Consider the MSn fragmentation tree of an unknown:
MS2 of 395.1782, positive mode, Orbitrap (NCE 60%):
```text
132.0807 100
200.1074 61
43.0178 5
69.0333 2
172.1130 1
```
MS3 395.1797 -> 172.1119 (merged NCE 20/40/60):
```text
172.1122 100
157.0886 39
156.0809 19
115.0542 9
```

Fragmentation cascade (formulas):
C23H27N2O2S+ -(C11H13NO2S)-> C12H14N+
{"adduct": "[M+H]+", "formula": "C23H26N2O2S", "smiles": "CCc1ccc(-c2nc(CSCC(=O)NCCc3ccccc3)c(C)o2)cc1", "name": "iCRT3"}
